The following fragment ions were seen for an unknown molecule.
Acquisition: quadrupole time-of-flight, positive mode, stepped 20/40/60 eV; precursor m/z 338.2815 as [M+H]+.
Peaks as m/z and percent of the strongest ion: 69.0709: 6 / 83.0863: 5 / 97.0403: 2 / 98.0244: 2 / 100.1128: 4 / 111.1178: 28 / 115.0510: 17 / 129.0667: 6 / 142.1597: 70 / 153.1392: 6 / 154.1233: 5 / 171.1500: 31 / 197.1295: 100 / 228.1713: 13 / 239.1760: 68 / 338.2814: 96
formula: C19H35N3O2
smiles: CN(C(=O)NCCC(=O)NC1CCCCC1)C1CCCCCCC1
